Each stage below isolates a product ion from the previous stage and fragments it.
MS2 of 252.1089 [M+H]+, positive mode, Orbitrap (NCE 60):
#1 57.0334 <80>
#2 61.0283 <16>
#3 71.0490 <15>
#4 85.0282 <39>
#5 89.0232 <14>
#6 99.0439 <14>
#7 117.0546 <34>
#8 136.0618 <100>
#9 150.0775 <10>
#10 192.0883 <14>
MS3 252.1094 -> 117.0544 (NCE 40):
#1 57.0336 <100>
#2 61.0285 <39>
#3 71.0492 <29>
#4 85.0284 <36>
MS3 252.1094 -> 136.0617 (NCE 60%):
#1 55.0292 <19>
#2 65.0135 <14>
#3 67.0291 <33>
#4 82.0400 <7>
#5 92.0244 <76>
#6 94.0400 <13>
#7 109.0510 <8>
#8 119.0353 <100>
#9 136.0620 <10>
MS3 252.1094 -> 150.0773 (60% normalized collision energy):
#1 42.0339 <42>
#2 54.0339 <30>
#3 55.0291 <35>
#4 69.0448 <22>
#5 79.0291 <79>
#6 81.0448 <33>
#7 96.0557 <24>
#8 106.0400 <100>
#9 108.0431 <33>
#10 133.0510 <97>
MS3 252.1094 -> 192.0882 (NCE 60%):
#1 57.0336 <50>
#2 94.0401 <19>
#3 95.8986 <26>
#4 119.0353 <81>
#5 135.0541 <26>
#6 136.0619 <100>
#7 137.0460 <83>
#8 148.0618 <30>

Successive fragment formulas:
C10H14N5O3+ -(C5H5N5)-> C5H9O3+
C10H14N5O3+ -(C5H8O3)-> C5H6N5+
C10H14N5O3+ -(C4H6O3)-> C6H8N5+
C10H14N5O3+ -(C2H4O2)-> C8H10N5O+
Formula	C10H13N5O3
Smiles	COC(=O)C(O)CCn1cnc2c(N)ncnc21
